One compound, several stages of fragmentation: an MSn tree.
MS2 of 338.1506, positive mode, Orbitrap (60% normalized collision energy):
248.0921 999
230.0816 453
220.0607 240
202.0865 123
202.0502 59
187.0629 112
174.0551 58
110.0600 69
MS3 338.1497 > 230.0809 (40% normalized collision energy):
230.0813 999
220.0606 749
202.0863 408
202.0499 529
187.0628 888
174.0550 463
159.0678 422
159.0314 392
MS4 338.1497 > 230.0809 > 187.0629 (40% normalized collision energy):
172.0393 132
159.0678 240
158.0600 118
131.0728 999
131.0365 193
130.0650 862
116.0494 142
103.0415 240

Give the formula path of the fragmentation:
C19H20N3O3+ -(C6H8N2)-> C13H12NO3+ -(C2H3O)-> C11H9NO2+
adduct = [M+H]+
formula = C19H19N3O3
smiles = c1(C(=O)NCc2ccccn2)cn(CC)c2ccc(OC)cc2c1=O
